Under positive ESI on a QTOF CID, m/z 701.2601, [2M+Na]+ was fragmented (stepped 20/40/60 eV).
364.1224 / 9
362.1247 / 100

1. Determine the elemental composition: C16H22ClN3O3
